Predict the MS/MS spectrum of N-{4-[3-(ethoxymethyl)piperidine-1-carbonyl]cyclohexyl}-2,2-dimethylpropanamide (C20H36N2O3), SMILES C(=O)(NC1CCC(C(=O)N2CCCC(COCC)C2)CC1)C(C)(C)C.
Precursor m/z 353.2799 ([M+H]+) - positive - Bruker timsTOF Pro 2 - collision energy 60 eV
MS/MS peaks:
77.039(0.07) C6H5+
79.055(0.33) C6H7+
81.071(1.00) C6H9+
83.086(0.07) C6H11+
84.082(0.07) C5H10N+
85.065(0.04) C5H9O+
96.082(0.05) C6H10N+
98.097(0.77) C6H12N+
102.092(0.24) C5H12NO+
108.081(0.04) C7H10N+
126.092(0.70) C7H12NO+
144.139(0.44) C8H18NO+
Collision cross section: 196.4
